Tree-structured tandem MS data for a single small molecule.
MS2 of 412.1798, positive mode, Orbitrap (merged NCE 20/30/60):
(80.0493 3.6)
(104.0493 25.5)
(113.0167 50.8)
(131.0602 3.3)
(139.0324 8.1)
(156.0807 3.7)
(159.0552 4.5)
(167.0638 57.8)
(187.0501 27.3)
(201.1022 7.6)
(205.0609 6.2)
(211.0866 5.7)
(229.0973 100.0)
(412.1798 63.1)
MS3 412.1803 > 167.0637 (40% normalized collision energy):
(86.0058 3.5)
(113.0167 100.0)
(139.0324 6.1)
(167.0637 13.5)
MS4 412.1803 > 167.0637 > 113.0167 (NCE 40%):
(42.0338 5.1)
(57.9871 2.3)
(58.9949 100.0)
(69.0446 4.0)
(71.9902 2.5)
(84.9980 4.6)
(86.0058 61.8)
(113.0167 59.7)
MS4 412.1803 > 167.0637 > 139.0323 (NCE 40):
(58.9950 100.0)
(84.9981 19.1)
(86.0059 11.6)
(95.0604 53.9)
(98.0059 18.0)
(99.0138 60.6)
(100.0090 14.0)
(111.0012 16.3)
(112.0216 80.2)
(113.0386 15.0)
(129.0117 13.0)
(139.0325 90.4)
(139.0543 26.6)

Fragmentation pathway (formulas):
C21H26N5O2S+ -(C13H15N3O2)-> C8H11N2S+ -(C4H6)-> C4H5N2S+
C21H26N5O2S+ -(C13H15N3O2)-> C8H11N2S+ -(C2H4)-> C6H7N2S+
Adduct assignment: [M+H]+
Formula: C21H25N5O2S
Structural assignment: CCCOc1cn(-c2ccccc2)nc1C(=O)NC1CCN(c2nccs2)CC1
